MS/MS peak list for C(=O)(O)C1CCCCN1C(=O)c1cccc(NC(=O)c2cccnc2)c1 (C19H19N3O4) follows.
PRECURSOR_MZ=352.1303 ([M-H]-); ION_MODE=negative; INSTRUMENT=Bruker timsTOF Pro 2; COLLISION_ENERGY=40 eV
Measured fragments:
78.0343; 41% C5H4N- | 110.0591; 5% | 118.0305; 6% C7H4NO- | 121.0401; 23% C6H5N2O- | 175.0512; 4% C9H7N2O2- | 195.0569; 11% C12H7N2O- | 199.0836; 4% | 201.1039; 29% C12H13N2O- | 201.1116; 4% | 225.0648; 5% C13H9N2O2- | 227.0814; 18% C13H11N2O2- | 229.0963; 7% C13H13N2O2- | 250.1413; 5% | 280.1362; 3% | 280.1446; 10% C17H18N3O- | 281.1286; 8% C17H17N2O2- | 290.1221; 4% | 293.1186; 5% | 306.1240; 100% C18H16N3O2- | 308.1417; 83% C18H18N3O2-
Collision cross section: 193.1
